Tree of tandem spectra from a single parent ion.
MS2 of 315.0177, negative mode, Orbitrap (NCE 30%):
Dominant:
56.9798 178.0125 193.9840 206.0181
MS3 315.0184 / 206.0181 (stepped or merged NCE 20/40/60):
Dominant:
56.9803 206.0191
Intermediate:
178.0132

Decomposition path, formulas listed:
C14H8FN4S2-, minus C5H3NS gives C9H5FN3S-
ADDUCT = [M-H]-
FORMULA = C14H9FN4S2
SMILES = Fc1ccc(-c2nnc3n2N=C(c2cccs2)CS3)cc1
